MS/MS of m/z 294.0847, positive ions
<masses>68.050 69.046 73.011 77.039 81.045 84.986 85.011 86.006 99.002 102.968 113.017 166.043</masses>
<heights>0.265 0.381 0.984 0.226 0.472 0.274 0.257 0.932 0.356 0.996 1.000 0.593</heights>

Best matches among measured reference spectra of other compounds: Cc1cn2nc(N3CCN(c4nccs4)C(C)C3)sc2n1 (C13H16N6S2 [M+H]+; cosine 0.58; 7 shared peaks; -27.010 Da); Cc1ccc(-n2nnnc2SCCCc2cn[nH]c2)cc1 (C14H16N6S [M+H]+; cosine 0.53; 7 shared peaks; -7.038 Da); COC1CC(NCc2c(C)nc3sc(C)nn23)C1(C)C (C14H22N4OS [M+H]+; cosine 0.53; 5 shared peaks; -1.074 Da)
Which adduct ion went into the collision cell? [M+H]+
Which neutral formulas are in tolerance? C12H7N9O (+0.2 ppm), C12H15N5S2 (+1.8 ppm), C11H17ClFN3OS (+3.2 ppm), C11H19NO4S2 (+6.4 ppm), C8H12F5N3O3 (-8.4 ppm); 43 CHNOPSFCl formulas within 10 ppm
Give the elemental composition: C12H15N5S2
Unsaturation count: 8
Proposed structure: C=CCn1c(Sc2nc(CC)ns2)nnc1C1CC1
Instrument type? Bruker timsTOF Pro 2
Which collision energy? 60 eV
Collision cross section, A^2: 166.5
